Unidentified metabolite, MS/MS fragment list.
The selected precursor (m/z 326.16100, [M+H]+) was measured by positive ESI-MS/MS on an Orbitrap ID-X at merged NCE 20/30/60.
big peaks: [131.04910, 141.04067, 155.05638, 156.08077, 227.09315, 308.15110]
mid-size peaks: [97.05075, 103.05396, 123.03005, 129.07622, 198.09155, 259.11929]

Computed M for [M+H]+: 326.16100 - 1.0073 = 325.1537
Candidate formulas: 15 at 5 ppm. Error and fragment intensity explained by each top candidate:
C17H19N5O2 -0.5 ppm, 95%
C17H27NOS2 +1.0 ppm, 78%
C9H21ClFN9O -1.3 ppm, 84%
C14H28FNO2S2 -2.5 ppm, 66%
C14H20FN5O3 -4.0 ppm, 82%
Assigned: C17H19N5O2; ppm error -0.5; rings + double bonds 11.
Assigned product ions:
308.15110 C17H18N5O+, loss of water (H2O)
259.11929 C13H15N4O2+, loss of C4H5N
227.09315 C12H11N4O+, loss of C5H9NO
156.08077 C11H10N+, loss of C6H10N4O2
155.05638 C5H7N4O2+, loss of C12H13N
141.04067 C4H5N4O2+, loss of C13H15N
131.04910 C9H7O+, loss of C8H13N5O
123.03005 C4H3N4O+, loss of C13H17NO
103.05396 C8H7+, loss of C9H13N5O2
Give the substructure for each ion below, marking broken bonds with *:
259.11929 *C(CC(=O)Nc1n[nH]c(COC)n1)c1ccccc1
227.09315 *Cc1nc(NC(=O)CC(*)c2ccccc2)n[nH]1
156.08077 *C(c1ccccc1)n1cccc1
155.05638 *C(=O)Nc1n[nH]c(COC)n1
The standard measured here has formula C17H19N5O2 and structure COCc1nc(NC(=O)CC(c2ccccc2)n2cccc2)n[nH]1.
